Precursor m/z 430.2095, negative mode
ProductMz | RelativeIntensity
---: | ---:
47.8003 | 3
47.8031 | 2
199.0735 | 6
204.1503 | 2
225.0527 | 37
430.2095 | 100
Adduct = [M-H]-
Candidate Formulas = C22H36ClFNO2P (+2.7 ppm), C20H33NO9 (+2.9 ppm), C22H25N9O (-3.3 ppm), C15H34ClN5O7 (+4.9 ppm); 49 CHNOPSFCl formulas within 5 ppm
Formula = C22H25N9O
Fragments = 225.0527 C10H5N6O-; 199.0735 C9H7N6-
Smiles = c1cc(CN2CCN(C)CC2)ccc1NC(=O)c1[nH]ncc1Nc1ncnc2[nH]ccc12
Instrument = Orbitrap ID-X
Collision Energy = NCE 20%
